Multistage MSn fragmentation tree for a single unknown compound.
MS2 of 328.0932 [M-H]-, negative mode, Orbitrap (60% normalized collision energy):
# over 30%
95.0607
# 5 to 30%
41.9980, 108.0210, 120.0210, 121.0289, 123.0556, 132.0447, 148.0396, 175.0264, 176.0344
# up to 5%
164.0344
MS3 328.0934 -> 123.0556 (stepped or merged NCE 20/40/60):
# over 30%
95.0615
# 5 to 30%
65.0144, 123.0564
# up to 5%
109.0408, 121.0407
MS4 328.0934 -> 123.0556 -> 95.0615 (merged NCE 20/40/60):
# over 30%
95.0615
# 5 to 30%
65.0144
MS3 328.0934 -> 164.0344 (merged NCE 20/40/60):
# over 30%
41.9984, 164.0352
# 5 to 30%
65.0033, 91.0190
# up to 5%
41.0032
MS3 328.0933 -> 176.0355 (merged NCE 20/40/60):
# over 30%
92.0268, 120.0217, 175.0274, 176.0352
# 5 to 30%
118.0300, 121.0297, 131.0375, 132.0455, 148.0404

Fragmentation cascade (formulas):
C16H14N3O5- -(C10H7NO4)-> C6H7N2O- -(CO)-> C5H7N2-
C16H14N3O5- -(C8H8N2O2)-> C8H6NO3-
C16H14N3O5- -(C7H8N2O2)-> C9H6NO3-
Formula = C16H15N3O5
Smiles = CC(=NNC(=O)CNC(=O)c1ccc2c(c1)OCO2)c1ccco1
Name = N-(2-{2-[1-(2-furyl)ethylidene]hydrazino}-2-oxoethyl)-1,3-benzodioxole-5-carboxamide
